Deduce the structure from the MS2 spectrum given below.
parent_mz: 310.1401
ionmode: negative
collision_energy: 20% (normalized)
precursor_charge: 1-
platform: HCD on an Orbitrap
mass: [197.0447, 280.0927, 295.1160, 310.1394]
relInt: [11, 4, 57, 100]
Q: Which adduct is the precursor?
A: [M-H]-
Q: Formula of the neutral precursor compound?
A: C14H21N3O5
Q: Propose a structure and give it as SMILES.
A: COc1cc(C(=O)OCCCCN=C(N)N)cc(OC)c1O
Q: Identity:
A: Leonurine
